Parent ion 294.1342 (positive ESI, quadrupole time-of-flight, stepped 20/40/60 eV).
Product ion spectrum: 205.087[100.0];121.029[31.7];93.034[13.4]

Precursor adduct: [M+H]+
What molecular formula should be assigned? C15H19NO5
Suggested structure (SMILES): CC(NC(=O)c1cccc(OCC2CCCO2)c1)C(=O)O
What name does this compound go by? (2S)-2-({3-[(oxolan-2-yl)methoxy]phenyl}formamido)propanoic acid
